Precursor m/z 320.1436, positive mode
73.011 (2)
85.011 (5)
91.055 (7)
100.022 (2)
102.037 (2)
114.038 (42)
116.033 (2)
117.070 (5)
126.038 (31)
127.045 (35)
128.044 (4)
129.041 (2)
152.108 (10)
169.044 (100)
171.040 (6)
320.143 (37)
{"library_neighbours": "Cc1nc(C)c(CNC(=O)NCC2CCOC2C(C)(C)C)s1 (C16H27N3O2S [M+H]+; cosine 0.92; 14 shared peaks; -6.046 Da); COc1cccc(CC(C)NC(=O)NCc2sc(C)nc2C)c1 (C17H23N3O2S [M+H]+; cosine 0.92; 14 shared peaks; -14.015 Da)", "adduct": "[M+H]+", "formula": "C16H21N3O2S", "precursor_ion": "C16H22N3O2S+", "smiles": "Cc1nc(C)c(CNC(=O)NC(CO)Cc2ccccc2)s1", "instrument": "Bruker timsTOF Pro 2", "collision_energy": "stepped 20/40/60 eV", "ccs": "175.2"}
